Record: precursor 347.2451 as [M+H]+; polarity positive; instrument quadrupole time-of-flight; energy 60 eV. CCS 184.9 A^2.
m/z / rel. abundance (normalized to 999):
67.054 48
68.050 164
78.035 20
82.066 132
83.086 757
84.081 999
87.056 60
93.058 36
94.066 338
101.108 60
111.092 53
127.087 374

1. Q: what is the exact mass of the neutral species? 346.2369
2. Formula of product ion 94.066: C6H8N+
3. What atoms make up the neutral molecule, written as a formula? C19H30N4O2
4. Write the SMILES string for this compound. O=C(NCCn1cccc1)NC1CCN(C(=O)C2CCCCC2)CC1
